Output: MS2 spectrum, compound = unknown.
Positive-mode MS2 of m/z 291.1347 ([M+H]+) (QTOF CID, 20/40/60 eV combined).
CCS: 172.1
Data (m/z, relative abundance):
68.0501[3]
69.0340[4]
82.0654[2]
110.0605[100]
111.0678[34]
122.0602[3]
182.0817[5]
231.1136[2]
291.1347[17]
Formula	C15H18N2O4
Smiles	COCC(=O)Nc1ccc(OCc2nc(C)c(C)o2)cc1
